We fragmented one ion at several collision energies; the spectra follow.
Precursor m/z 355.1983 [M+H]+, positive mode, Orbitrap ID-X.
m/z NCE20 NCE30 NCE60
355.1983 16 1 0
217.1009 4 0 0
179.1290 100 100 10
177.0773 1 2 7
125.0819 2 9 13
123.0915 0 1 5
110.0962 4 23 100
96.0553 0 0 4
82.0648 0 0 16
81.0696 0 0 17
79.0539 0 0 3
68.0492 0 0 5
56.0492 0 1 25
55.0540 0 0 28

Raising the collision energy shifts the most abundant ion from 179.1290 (C9H15N4+) to 110.0962 (C7H12N+).
1. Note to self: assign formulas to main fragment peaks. 179.1290 C9H15N4+, 125.0819 C5H9N4+, 110.0962 C7H12N+, 82.0648 C5H8N+, 81.0696 C6H9+, 56.0492 C3H6N+, 55.0540 C4H7+
2. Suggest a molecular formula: C17H22N8O
3. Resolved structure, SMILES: Cn1cc(-c2cnc(OC3CCN(CCn4nccn4)CC3)nc2)cn1
